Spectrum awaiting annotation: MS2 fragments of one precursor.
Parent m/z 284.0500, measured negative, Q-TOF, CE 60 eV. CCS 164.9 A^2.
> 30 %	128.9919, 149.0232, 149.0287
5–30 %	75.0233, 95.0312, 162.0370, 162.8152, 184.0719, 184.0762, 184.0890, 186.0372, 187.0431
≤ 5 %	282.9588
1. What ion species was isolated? [M-H]-
2. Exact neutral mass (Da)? 285.0568
3. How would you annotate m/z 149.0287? C8H4FNO-
4. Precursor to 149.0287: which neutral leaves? C5H8ClO2
5. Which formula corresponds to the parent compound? C13H13ClFNO3
6. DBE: 7
7. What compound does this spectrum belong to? 2-[1-(3-chloro-4-fluorophenyl)-N-(cyclopropylmethyl)formamido]acetic acid
8. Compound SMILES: C(=O)(c1ccc(F)c(Cl)c1)N(CC(=O)O)CC1CC1
